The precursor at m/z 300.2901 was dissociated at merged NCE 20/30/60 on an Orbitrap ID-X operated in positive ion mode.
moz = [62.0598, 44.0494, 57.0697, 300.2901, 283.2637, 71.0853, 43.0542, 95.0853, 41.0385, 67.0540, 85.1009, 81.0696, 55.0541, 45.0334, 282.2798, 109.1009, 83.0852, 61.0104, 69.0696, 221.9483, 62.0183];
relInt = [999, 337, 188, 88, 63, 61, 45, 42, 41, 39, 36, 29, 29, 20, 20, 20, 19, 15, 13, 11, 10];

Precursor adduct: [M+H]+. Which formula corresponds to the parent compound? C18H37NO2. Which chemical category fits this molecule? Carboximidic acids and derivatives / Carboximidic acids. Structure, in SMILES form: C(CCCCCCCC)CCCCCCC(=O)NCCO. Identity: Palmitoylethanolamide.
